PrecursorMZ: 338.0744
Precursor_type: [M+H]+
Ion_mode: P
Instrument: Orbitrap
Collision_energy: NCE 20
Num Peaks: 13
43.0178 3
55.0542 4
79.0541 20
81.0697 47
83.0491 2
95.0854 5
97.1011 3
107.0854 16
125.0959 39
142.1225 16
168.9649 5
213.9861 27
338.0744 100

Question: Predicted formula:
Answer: C16H20BrNO2
Question: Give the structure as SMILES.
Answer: O=C(Cc1ccc(Br)cc1)NC1CCC12CCOCC2
